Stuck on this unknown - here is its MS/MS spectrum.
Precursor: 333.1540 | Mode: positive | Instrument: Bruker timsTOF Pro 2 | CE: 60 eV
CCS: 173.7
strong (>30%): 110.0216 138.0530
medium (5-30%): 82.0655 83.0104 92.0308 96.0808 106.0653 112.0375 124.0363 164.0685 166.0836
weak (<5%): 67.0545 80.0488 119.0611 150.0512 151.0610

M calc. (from [M+H]+): 333.1540 - 1.0073 = 332.1467 Da
formula_candidates=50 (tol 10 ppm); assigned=C14H19F3N4O2; error=+2.1 ppm; rdbe=6
Annotated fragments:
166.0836 C7H11F3N+, loss of C7H9N3O2
138.0530 C5H7F3N+, loss of C9H13N3O2
112.0375 C3H5F3N+, loss of C11H15N3O2
110.0216 C3H3F3N+, loss of C11H17N3O2
96.0808 C6H10N+, loss of C8H10F3N3O2
92.0308 C3H4F2N+, loss of C11H16FN3O2
83.0104 C2H2F3+, loss of C12H18N4O2
Candidate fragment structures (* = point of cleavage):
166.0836 *C1CCN(CC(F)(F)F)CC1
96.0808 *CN1CCC(*)CC1
83.0104 *CC(F)(F)F
All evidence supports C14H19F3N4O2 with the connectivity COc1ncc(NC2CCN(CC(F)(F)F)CC2)cc1C(N)=O.
